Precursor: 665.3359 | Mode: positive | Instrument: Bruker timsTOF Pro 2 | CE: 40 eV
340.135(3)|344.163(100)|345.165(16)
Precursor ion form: [2M+Na]+. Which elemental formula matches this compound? C18H24FNO3.
